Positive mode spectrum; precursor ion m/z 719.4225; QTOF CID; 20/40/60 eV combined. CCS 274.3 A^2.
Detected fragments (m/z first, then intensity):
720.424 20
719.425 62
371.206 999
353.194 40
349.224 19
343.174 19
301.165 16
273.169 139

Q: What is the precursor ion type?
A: [2M+Na]+
Q: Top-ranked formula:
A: C18H28N4O3
Q: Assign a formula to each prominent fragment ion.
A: 371.206 C18H28N4NaO3+; 353.194 C18H26N4NaO2+; 273.169 C13H22N4NaO+
Q: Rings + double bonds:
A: 7
Q: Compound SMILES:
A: CC(C)N(C)c1cnn(C2CCCN(C(=O)C3(O)CCC3)C2)c(=O)c1
